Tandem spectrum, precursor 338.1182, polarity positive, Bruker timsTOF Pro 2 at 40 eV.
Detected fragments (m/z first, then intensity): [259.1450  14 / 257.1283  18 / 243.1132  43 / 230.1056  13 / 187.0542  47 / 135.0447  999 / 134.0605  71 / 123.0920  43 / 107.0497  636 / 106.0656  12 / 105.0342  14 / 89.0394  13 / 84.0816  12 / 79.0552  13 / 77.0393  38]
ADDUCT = [M+H]+
FORMULA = C15H19N3O4S
SMILES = CC(C)c1nc(S(=O)(=O)NCc2ccc(C(=O)O)cc2)cn1C
